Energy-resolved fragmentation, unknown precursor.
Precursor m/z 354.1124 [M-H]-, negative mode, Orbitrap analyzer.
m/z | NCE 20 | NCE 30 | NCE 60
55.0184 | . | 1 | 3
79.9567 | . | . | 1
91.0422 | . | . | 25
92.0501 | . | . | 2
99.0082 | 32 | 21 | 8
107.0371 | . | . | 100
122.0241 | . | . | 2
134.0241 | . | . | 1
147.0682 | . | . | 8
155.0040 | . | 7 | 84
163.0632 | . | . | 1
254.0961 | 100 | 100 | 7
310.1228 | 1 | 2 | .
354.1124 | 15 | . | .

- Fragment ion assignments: 254.0961 C11H16N3O2S-; 155.0040 C6H5NO2S-; 99.0082 C4H3O3-; 91.0422 C6H5N-
- Molecular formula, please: C15H21N3O5S
- Elucidated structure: c1cc(NC(=O)CCC(=O)O)ccc1S(=O)(=O)N1CCN(C)CC1
